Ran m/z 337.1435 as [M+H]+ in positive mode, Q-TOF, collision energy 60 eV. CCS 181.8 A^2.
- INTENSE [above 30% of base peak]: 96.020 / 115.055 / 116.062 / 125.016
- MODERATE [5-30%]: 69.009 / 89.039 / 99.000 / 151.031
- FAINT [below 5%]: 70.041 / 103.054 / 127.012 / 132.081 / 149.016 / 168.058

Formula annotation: C16H21ClN4O2
Proposed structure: CC(C)(C)n1cnc(C(=O)NCC(CO)c2ccccc2Cl)n1
